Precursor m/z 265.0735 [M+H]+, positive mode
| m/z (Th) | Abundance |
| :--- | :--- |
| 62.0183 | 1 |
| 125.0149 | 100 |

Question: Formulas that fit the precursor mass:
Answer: C12H13N2O3P (-0.6 ppm), C13H13ClN2O2 (-1.3 ppm), C6H13ClN8S (-3.9 ppm); 18 CHNOPSFCl formulas within 5 ppm
Question: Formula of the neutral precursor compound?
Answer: C13H13ClN2O2
Question: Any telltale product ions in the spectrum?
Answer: 125.0149 = chlorobenzyl
Question: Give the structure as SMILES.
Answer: Cc1nn(Cc2ccc(Cl)cc2)c(C)c1C(=O)O
Question: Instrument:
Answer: Orbitrap ID-X
Question: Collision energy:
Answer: NCE 30
